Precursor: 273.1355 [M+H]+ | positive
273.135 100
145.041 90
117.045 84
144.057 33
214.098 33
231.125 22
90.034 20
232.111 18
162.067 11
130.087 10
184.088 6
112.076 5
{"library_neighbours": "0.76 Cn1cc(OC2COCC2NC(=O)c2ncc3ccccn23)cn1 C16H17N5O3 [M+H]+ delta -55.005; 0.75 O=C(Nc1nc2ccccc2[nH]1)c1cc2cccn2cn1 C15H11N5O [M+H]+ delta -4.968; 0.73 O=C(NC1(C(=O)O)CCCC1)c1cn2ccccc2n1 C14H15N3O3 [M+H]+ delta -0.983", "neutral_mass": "272.1273", "formula": "C14H16N4O2", "fragments": "231.125 C12H15N4O+, 214.098 C12H12N3O+, 184.088 C11H10N3+, 162.067 C8H8N3O+, 145.041 C8H5N2O+, 144.057 C8H6N3+, 117.045 C7H5N2+, 112.076 C6H10NO+", "neutral_losses": "C2H2O (ketene) to 231.125", "smiles": "CC(=O)N1CC(C)(NC(=O)c2cc3cccn3cn2)C1", "instrument": "Bruker timsTOF Pro 2", "collision_energy": "20/40/60 eV combined", "ccs": "161.2"}
